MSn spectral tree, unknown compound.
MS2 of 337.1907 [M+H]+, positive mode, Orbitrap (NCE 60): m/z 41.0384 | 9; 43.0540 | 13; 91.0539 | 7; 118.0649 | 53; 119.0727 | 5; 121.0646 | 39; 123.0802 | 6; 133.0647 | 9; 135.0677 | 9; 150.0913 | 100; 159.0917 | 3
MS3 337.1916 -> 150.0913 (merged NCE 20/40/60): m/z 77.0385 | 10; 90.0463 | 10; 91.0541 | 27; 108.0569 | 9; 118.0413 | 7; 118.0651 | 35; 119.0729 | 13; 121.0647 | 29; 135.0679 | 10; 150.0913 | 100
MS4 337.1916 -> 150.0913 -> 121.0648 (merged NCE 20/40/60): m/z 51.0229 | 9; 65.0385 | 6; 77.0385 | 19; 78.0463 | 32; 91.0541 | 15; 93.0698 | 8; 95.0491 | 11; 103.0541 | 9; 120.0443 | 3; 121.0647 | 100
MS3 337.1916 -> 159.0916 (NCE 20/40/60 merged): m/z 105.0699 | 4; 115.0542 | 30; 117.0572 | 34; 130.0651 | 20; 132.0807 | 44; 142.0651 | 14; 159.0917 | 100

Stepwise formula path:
C21H25N2O2+ -(C12H13NO)-> C9H12NO+ -(CH3N)-> C8H9O+
C21H25N2O2+ -(C11H14O2)-> C10H11N2+
Which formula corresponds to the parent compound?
C21H24N2O2
Annotation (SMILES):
COc1ccc(C(CNC(=O)C(C)C)c2c[nH]c3ccccc23)cc1
